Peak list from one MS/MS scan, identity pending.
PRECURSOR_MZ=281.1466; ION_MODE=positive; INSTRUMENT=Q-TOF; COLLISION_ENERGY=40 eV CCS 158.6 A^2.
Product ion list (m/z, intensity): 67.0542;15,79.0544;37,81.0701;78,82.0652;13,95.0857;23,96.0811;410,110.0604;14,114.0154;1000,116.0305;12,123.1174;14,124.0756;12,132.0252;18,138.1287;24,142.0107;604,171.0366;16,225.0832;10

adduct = [M+H-H2O]+
neutral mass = 298.1493
precursor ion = C15H19F2N2O+
fragments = 142.0107 C6H2F2NO+; 114.0154 C5H2F2N+; 96.0811 C6H10N+; 81.0701 C6H9+; 79.0544 C6H7+
formula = C15H20F2N2O2
rdbe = 6
groups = amide; alcohol; pyridine; pyrrolidine; aryl fluoride
smiles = CC(C)CC1(CO)CCCN1C(=O)c1ncc(F)cc1F
